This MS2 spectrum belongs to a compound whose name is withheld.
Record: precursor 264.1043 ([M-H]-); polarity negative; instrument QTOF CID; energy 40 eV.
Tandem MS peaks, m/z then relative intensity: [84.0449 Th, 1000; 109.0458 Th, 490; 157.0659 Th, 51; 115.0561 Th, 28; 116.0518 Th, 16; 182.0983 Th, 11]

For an [M-H]- ion, the uncharged species has mass 264.1043 + 1.0073 = 265.1116 Da.
Mass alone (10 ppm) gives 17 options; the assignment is C14H16FNO3, error +0.6 ppm, RDBE 7.
With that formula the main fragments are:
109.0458 C7H6F-, loss of C7H9NO3
84.0449 C4H6NO-, loss of C10H9FO2
Annotation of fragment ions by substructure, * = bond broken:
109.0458 *Cc1ccccc1F
Answer: 1-{[1-(2-fluorophenyl)propan-2-yl]carbamoyl}cyclopropane-1-carboxylic acid; C14H16FNO3; CC(Cc1ccccc1F)NC(=O)C1(C(=O)O)CC1
